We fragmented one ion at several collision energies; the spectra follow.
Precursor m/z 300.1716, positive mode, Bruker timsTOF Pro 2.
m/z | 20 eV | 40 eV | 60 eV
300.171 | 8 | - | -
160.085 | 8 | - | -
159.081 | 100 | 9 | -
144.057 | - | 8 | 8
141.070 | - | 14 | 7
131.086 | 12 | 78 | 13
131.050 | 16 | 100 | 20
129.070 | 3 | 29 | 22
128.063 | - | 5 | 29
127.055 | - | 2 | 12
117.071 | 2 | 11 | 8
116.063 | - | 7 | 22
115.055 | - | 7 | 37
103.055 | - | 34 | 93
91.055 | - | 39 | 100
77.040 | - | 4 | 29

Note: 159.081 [C11H11O+] is the top peak at low CE, replaced by 91.055 [C7H7+] once the energy is high.
Ionization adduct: [M+H]+
Key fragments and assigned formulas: 159.081 C11H11O+, 141.070 C11H9+, 131.086 C10H11+, 131.050 C9H7O+, 129.070 C10H9+, 128.063 C10H8+, 127.055 C10H7+, 117.071 C9H9+
Based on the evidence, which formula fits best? C17H21N3O2
Q: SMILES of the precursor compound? C1NC(=O)N2CCN(C(=O)c3ccccc3C3CCC3)CC12
